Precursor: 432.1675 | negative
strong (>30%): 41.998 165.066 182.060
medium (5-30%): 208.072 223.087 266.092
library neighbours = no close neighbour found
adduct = [M-H]-
candidate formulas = C23H23N5O4 (-0.5 ppm), C14H25FN9O4P (-0.8 ppm), C20H27ClF3N3O2 (+0.9 ppm), C24H24FN5S (+2.6 ppm); 73 CHNOPSFCl formulas within 5 ppm
formula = C23H23N5O4
fragments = 266.092 C15H12N3O2-; 165.066 C8H9N2O2-; 41.998 CNO-
rdbe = 15
groups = amide, imide, urea, benzene ring, pyridine
smiles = Cc1ccc(-c2cc(C(=O)NCC3CCCC34NC(=O)NC4=O)c3c(C)noc3n2)cc1
instrument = Orbitrap ID-X
collision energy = 45% (normalized)
